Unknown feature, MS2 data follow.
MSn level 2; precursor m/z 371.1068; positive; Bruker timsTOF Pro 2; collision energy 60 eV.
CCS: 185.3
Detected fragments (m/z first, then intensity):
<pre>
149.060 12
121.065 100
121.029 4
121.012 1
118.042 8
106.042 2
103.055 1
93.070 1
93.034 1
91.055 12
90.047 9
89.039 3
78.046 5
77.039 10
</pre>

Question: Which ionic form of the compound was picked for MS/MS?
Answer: [M+H]+
Question: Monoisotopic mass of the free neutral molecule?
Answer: 370.0987
Question: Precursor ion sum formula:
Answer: C19H19N2O4S+
Question: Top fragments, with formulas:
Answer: 149.060 C9H9O2+, 121.065 C8H9O+, 91.055 C7H7+
Question: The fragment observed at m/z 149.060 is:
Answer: C9H9O2+
Question: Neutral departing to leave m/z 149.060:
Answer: C10H10N2O2S
Question: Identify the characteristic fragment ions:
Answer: 91.055 = benzyl/tropylium; 77.039 = phenyl
Question: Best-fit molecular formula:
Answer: C19H18N2O4S
Question: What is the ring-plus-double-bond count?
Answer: 12
Question: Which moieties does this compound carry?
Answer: ester; methoxy; thioether; benzene ring
Question: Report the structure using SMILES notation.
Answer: c1(OCC)ccccc1-c1nnc(SCc2ccc(C(=O)OC)cc2)o1
